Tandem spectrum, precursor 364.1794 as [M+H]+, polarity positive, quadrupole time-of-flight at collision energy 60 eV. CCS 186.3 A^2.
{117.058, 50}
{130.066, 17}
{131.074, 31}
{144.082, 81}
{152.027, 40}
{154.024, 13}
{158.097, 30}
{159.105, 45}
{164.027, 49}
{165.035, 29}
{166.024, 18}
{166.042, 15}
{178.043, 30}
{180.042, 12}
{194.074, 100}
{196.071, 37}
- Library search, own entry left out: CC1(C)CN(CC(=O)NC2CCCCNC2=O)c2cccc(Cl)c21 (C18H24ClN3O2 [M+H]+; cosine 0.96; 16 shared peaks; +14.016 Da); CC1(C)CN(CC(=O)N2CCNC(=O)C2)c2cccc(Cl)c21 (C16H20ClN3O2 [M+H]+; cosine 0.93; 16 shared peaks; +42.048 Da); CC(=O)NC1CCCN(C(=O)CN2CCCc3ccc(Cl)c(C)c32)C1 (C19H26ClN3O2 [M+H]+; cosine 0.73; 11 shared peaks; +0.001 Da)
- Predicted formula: C19H26ClN3O2
- Main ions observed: 194.074 C11H13ClN+, 178.043 C10H9ClN+, 164.027 C9H7ClN+, 159.105 C11H13N+, 152.027 C8H7ClN+, 144.082 C10H10N+, 131.074 C9H9N+, 117.058 C8H7N+
- Which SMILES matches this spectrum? CC(=O)NC1CCCN(C(=O)CN2CC(C)(C)c3c(Cl)cccc32)C1
